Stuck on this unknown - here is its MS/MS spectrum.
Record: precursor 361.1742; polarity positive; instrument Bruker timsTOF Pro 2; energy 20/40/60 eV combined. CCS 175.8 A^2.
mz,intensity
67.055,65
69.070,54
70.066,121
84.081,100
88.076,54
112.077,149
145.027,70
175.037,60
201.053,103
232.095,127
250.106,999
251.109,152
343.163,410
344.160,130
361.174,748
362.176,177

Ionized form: [M+H]+
Based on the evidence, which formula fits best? C17H23F3N2O3
What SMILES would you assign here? CN(CC(O)COc1ccc(C(F)(F)F)cc1)C(=O)C1CCCC1N
